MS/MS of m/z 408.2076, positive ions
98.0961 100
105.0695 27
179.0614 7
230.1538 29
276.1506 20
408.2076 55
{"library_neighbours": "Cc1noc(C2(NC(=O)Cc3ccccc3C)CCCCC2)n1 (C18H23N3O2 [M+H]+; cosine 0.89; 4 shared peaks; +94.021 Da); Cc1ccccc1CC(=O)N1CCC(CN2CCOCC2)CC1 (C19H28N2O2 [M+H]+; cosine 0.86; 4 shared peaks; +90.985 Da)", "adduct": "[M+H]+", "neutral_mass": "407.2009", "formula": "C24H26FN3O2", "precursor_ion": "C24H27FN3O2+", "fragments": "230.1538 C15H20NO+, 105.0695 C8H9+, 98.0961 C6H12N+", "smiles": "Cc1cccc(CC(=O)N2CCC(Cn3c(C)nc4cc(F)ccc4c3=O)CC2)c1", "instrument": "Orbitrap ID-X", "collision_energy": "stepped or merged NCE 20/30/60"}
